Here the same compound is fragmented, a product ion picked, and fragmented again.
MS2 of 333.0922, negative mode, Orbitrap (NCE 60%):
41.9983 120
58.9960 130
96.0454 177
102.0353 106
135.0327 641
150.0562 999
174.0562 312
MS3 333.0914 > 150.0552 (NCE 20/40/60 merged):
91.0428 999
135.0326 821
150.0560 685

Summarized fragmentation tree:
C16H17N2O4S- -(C8H9NO2S)-> C8H8NO2-
1. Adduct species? [M-H]-
2. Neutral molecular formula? C16H18N2O4S
3. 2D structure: N1(c2ccc(C(=O)OC)cc2)C(=O)CC(N2CCSCC2)C1=O
